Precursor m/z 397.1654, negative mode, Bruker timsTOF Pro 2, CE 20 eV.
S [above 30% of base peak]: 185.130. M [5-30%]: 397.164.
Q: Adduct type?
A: [M-H]-
Q: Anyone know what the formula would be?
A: C18H27ClN4O4
Q: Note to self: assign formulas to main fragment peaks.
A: 185.130 C9H17N2O2-
Q: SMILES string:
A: CC(C)Oc1ncc(Cl)cc1NC(=O)N1CCCC(N(C)CC(=O)O)CC1
